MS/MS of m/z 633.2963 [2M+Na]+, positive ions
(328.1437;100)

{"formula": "C16H20FN3O2", "fragments": "328.1437 C16H20FN3NaO2+", "instrument": "Bruker timsTOF Pro 2", "collision_energy": "20 eV", "ccs": "239.6"}
